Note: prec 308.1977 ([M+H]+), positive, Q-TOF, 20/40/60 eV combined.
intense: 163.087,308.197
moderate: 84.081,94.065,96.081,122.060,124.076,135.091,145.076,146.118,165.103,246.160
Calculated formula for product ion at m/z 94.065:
C6H8N+
Product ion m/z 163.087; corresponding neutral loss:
C7H15NO2
Provide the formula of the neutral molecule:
C16H25N3O3
RDBE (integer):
6
Q: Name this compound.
2-({1-[2-methyl-4-(propan-2-yl)pyrimidine-5-carbonyl]piperidin-3-yl}oxy)ethan-1-ol
Which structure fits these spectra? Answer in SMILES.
Cc1ncc(C(=O)N2CCCC(OCCO)C2)c(C(C)C)n1
